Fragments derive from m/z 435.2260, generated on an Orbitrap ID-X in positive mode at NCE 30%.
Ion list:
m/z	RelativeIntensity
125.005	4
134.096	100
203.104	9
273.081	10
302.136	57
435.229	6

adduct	[M+H]+
formula	C22H26N8O2
smiles	Cc1ccc(N2CC(C(=O)N3CCN(c4ncnc5c4nnn5C)CC3)CC2=O)cc1C
